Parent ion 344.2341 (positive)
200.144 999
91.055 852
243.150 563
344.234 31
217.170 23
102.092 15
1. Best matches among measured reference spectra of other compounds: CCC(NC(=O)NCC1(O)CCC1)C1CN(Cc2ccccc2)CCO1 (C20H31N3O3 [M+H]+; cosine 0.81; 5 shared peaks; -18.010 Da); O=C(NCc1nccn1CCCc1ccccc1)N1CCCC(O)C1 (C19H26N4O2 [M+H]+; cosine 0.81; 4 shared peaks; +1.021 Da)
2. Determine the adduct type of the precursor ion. [M+H]+
3. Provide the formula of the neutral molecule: C20H29N3O2
4. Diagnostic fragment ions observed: 91.055 = benzyl/tropylium
5. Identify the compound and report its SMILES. O=C(NCC1CCCO1)NC1CC2CCC(C1)N2Cc1ccccc1
6. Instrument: Bruker timsTOF Pro 2
7. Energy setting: 40 eV
8. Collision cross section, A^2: 184.6
